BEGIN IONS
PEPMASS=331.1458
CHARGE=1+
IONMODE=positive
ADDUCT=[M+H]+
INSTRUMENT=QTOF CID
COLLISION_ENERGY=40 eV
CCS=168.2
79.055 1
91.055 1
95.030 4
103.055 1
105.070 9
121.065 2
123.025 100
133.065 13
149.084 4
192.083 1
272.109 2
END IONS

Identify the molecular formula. C18H19FN2O3. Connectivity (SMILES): CC(=O)NCc1ccc(C2CCCN2C(=O)c2ccccc2F)o1.
